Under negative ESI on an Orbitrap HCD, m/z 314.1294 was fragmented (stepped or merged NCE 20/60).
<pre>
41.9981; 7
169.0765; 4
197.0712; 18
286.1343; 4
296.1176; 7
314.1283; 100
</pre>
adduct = [M-H]-
formula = C20H17N3O
smiles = c1(C)cc(C)cc2cc(-c3[nH]cnc3-c3ccccc3)c(=O)[nH]c12
name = DIPQUO
